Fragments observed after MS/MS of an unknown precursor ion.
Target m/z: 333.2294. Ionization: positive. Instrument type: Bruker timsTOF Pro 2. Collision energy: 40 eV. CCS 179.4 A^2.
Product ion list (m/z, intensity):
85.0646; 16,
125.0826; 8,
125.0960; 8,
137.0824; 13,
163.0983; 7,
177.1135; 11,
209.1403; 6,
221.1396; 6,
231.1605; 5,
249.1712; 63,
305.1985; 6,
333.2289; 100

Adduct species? [M+H]+
So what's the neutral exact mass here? 332.2212
Which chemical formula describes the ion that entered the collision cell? C18H29N4O2+
m/z 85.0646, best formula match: C5H9O+
Which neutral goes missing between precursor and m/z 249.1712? C5H8O
Formula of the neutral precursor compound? C18H28N4O2
Detected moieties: aniline nitrogen; pyrrolidine
Resolved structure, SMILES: C1COC(Cn2c(C3CC3)nnc2N2CCCC2C2CCCO2)C1
